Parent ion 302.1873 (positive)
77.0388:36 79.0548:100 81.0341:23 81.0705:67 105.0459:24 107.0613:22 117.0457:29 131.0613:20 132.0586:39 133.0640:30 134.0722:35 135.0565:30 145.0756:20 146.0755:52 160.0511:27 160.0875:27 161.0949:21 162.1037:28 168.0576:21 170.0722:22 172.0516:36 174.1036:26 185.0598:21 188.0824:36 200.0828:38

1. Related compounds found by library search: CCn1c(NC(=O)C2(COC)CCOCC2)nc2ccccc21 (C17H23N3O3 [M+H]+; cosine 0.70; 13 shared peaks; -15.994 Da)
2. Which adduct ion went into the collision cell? [M+H]+
3. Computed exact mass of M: 301.1790
4. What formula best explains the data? C17H23N3O2
5. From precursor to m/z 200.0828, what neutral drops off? C6H14O
6. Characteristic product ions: 77.0388 = phenyl
7. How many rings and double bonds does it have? 8
8. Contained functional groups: amide; methoxy; benzene ring; pyrazole
9. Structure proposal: CCn1cc2ccc(NC(=O)C3(CCOC)CCC3)cc2n1
10. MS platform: Bruker timsTOF Pro 2
11. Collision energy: 60 eV
12. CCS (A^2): 178.4
